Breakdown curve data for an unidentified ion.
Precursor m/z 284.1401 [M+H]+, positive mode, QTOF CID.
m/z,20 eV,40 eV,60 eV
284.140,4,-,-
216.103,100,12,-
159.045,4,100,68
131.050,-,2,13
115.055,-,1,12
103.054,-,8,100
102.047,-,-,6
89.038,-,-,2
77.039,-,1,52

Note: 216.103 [C13H14NO2+] is the top peak at low CE, replaced by 103.054 [C8H7+] once the energy is high.
FRAGMENTS: 216.103 C13H14NO2+; 159.045 C10H7O2+; 131.050 C9H7O+; 115.055 C9H7+; 103.054 C8H7+; 77.039 C6H5+
FORMULA: C16H17N3O2
SMILES: Cc1c(C(=O)NC(C)Cn2ccnc2)oc2ccccc12
